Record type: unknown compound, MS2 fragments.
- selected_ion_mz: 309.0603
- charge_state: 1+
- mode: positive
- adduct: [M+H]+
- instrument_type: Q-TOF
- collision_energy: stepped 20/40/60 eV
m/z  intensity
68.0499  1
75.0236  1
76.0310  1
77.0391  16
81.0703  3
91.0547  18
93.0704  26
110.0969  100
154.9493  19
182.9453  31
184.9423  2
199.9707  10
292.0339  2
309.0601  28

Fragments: 199.9707 C7H7BrNO+, 182.9453 C7H4BrO+, 154.9493 C6H4Br+, 110.0969 C7H12N+, 93.0704 C7H9+, 91.0547 C7H7+, 77.0391 C6H5+
Diagnostic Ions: 77.0391 = phenyl
Formula: C14H17BrN2O
Rdbe: 7
Groups: amide; secondary amine; benzene ring; piperidine; aryl bromide
Smiles: O=C(NC1CC2CCC1NC2)c1ccccc1Br
